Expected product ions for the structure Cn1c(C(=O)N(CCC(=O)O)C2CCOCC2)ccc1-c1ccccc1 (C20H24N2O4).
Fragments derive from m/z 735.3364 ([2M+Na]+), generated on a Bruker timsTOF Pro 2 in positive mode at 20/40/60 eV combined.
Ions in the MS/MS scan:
178.0844 90
184.0763 52
222.0740 23
224.0684 31
379.1638 999
CCS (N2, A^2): 271.7
